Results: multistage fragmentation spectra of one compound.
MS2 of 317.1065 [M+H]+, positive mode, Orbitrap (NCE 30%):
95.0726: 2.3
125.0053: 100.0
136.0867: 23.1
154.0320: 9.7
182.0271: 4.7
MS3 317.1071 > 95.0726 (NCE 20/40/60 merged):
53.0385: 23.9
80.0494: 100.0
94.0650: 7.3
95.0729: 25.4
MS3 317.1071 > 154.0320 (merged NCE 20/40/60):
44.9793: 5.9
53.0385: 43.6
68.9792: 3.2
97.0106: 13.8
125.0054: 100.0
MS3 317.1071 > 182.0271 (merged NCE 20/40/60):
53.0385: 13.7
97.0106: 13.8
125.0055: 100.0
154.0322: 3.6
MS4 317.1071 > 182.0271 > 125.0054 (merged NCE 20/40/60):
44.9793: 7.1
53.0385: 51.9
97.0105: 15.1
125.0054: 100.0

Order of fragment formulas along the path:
C15H17N4O2S+ -(C9H8N3O2S)-> C6H9N+
C15H17N4O2S+ -(C8H9N3O)-> C7H8NOS+
Which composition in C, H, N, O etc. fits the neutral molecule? C15H16N4O2S
Structural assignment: c1csc(C(=O)NCc2nc(-c3cccn3CC)no2)c1C
